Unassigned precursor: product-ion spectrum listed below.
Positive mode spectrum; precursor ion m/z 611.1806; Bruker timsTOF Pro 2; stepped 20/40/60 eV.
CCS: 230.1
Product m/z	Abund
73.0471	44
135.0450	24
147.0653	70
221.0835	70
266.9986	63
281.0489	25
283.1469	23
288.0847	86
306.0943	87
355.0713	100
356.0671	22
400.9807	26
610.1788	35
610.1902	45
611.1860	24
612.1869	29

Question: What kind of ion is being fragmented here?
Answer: [2M+H]+
Question: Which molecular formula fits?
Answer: C16H13F2NO3
Question: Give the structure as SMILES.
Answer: O=C(Cc1cc(F)ccc1F)NCc1cccc(C(=O)O)c1
